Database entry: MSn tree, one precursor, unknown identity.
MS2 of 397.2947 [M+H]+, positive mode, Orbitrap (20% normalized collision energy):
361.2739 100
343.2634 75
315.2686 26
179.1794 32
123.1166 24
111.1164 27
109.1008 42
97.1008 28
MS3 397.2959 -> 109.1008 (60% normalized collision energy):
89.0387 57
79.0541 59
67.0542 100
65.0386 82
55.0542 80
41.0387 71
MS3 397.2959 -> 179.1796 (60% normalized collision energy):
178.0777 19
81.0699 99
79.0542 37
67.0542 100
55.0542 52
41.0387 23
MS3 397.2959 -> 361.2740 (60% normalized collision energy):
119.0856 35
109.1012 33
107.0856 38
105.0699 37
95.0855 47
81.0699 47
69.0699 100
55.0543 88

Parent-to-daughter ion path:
C23H41O5+ -(C15H28O5)-> C8H13+
C23H41O5+ -(C10H18O5)-> C13H23+
C23H41O5+ -(H4O2)-> C23H37O3+
Formula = C23H40O5
Class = Lipids and lipid-like molecules > Prenol lipids > Diterpenoids
Smiles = CCC(C)CC(C)CC(CO)CC(C)C=C(C)C=C(CC(C)C(=O)O)C(=O)O
Name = Radiclonic acid
